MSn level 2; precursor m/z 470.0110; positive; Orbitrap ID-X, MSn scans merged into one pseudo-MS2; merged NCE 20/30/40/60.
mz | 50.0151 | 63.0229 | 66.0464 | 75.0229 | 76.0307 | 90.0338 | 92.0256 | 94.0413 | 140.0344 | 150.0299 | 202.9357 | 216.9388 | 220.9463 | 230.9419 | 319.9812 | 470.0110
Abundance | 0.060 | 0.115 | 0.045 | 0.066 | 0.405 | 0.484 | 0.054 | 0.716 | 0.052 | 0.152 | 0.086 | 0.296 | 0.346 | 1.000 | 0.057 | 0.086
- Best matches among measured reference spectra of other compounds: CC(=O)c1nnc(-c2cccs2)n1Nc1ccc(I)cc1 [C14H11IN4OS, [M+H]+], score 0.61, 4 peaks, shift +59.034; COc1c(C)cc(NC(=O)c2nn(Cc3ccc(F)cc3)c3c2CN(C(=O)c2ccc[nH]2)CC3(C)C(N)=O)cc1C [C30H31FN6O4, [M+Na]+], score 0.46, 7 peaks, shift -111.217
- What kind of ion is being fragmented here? [M]+
- From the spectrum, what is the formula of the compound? C19H13IN5O2+
- Precursor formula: C19H13IN5O2+
- Chemotaxonomic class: Azoles / Tetrazoles
- Substance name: Iodonitrotetrazolium
- Inferred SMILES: O=[N+]([O-])c1ccc(-[n+]2nc(-c3ccccc3)nn2-c2ccc(I)cc2)cc1
